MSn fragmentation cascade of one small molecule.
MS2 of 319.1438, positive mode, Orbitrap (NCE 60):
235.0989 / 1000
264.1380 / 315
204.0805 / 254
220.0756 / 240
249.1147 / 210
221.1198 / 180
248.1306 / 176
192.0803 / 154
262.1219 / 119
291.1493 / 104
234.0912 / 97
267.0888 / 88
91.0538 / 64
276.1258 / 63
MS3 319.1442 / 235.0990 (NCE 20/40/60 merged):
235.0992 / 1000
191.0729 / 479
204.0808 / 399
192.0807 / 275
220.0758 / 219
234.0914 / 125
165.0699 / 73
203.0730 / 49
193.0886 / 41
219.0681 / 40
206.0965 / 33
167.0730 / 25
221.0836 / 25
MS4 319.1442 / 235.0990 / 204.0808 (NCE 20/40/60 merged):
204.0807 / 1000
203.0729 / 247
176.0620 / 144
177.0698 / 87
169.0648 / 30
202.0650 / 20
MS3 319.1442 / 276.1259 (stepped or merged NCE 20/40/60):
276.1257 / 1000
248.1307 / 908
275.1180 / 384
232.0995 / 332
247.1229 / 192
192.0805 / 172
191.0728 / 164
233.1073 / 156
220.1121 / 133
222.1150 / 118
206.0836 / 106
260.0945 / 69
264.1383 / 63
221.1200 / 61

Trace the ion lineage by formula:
C20H19N2O2+, minus C4H6NO gives C16H13NO+, minus CH3O gives C15H10N+
C20H19N2O2+, minus C2H3O gives C18H16N2O+
Name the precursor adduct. [M+H]+
Identify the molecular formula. C20H18N2O2
Write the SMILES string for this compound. COc1cccc(-c2cc(C(=O)NC3CC3)c3ccccc3n2)c1
